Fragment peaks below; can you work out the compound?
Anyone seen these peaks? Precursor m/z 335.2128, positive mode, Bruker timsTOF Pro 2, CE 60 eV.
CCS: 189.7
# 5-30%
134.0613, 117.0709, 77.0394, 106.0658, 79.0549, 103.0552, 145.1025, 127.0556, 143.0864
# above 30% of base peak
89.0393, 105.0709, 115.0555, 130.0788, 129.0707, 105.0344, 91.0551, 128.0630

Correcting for [M+H]+, the parent compound comes out at 335.2128 - 1.0073 = 334.2055 Da.
Q: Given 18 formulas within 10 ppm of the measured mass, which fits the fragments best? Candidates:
C19H27FN2O2 -0.4 ppm, 100%
C20H31O2P -1.9 ppm, 92%
C21H31ClO -2.5 ppm, 91%
C22H26N2O +3.0 ppm, 100%
C19H30N2OS -7.1 ppm, 100%
Fragment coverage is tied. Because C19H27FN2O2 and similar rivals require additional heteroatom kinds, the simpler C22H26N2O is chosen (+3.0 ppm; RDBE 11).
Key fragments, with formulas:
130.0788 C10H10+, loss of C12H17N2O
129.0707 C10H9+, loss of C12H18N2O
115.0555 C9H7+, loss of C13H20N2O
105.0709 C8H9+, loss of C14H18N2O
89.0393 C7H5+, loss of C15H22N2O
Observed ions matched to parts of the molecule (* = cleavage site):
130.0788 *c1ccccc1C1CC(*)C1
129.0707 *c1ccccc1C1CC(*)C1
105.0709 *C(*)c1ccccc1C
89.0393 *c1ccccc1C
So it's Cc1ccccc1C1CC(N(C(=O)c2ccc(CN)cc2)C2CC2)C1, which fits C22H26N2O.
